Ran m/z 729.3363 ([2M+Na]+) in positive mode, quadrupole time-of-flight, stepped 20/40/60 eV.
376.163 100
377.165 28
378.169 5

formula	C20H23N3O3
fragments	376.163 C20H23N3NaO3+
